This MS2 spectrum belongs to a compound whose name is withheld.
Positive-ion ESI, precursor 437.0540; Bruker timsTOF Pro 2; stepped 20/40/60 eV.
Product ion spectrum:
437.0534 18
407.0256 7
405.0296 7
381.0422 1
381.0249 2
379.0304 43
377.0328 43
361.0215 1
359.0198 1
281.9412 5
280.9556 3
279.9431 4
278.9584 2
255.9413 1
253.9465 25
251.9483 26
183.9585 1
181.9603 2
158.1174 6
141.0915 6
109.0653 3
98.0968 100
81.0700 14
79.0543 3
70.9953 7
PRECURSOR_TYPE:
[M+H]+
Assign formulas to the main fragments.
405.0296 C18H18BrN2O2S+; 377.0328 C17H18BrN2OS+; 279.9431 C11H7BrNOS+; 251.9483 C10H7BrNS+; 158.1174 C8H16NO2+; 141.0915 C8H13O2+; 98.0968 C6H12N+; 81.0700 C6H9+
Which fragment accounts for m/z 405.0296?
C18H18BrN2O2S+
In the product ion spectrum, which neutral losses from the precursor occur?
CH4O (methanol) to 405.0296
Formula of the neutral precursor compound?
C19H21BrN2O3S
Unsaturation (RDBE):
10
Structural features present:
ester; amide; methoxy; benzene ring; thiazole; aryl bromide
Structure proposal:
COC(=O)C1(NC(=O)Cc2csc(-c3cccc(Br)c3)n2)CCCCC1
